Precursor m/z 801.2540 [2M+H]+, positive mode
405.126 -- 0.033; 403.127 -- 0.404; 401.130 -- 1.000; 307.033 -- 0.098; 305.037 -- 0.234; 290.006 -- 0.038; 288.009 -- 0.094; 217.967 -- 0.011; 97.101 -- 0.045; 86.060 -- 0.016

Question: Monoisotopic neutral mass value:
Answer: 400.1224
Question: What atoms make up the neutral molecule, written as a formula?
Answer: C18H25ClN2O4S
Question: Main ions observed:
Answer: 401.130 C18H26ClN2O4S+, 288.009 C11H11ClNO4S+, 97.101 C7H13+
Question: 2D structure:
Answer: CC1CCCCC1NC(=O)c1cc(S(=O)(=O)N2CCOCC2)ccc1Cl
Question: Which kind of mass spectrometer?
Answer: Bruker timsTOF Pro 2
Question: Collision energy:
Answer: stepped 20/40/60 eV
Question: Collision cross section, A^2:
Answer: 278.3
